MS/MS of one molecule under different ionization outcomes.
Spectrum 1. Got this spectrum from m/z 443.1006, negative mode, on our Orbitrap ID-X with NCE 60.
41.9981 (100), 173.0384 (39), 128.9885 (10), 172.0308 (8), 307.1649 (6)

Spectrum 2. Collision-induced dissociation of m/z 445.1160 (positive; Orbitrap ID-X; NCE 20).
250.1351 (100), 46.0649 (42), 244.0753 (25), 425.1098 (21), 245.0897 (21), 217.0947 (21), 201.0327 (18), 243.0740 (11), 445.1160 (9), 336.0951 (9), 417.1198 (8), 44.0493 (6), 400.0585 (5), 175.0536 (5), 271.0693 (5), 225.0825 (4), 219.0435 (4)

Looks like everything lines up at 444.1079 from 443.1006 as [M-H]-, 444.1087 from 445.1160 as [M+H]+ neutral.
1. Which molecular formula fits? C18H19F3N4O4S
2. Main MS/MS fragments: from the [M+H]+ precursor, 425.1098 C18H19F2N4O4S+, 245.0897 C11H12F3N2O+, 244.0753 C9H14N3O3S+, 217.0947 C10H12F3N2+, 46.0649 C2H8N+
3. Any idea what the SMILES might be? CN(C)S(=O)(=O)c1c[nH]c(C(=O)N2CCNC(=O)C2c2ccc(C(F)(F)F)cc2)c1
